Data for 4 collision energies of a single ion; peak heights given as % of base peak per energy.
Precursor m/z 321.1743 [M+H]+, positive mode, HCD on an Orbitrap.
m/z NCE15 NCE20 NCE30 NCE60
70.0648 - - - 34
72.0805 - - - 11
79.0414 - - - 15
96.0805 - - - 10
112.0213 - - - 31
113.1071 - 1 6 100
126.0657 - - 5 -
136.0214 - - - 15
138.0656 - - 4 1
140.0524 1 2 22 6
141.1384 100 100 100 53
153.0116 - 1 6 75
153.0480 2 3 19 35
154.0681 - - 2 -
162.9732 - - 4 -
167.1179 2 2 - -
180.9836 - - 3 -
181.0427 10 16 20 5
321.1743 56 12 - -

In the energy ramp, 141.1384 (C8H17N2+) starts as the base peak and 113.1071 (C6H13N2+) ends as it.
Which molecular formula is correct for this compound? C16H24N4OS. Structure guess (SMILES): Cc1nsc(NC2CC2)c1C(=O)N1CCC(N2CCCC2)C1.
